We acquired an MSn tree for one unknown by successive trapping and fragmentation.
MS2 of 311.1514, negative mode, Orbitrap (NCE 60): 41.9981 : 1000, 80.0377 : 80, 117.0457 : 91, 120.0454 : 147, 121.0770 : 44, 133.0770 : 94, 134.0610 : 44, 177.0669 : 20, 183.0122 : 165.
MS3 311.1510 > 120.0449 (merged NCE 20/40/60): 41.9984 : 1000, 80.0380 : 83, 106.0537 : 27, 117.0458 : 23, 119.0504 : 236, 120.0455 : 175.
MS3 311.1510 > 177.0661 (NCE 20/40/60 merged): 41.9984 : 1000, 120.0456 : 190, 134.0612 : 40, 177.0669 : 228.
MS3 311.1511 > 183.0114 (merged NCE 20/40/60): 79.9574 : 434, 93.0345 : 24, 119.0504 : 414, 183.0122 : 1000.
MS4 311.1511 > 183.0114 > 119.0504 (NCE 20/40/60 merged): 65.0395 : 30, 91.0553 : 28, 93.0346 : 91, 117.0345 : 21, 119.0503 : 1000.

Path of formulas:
C17H19N4O2- -(C10H13N3O)-> C7H6NO-
C17H19N4O2- -(C8H10N2)-> C9H9N2O2-
1. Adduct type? [M-H]-
2. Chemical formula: C17H20N4O2
3. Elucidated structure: CNC(=O)c1cccc(C(=O)N2CCCCC2c2ccn[nH]2)c1
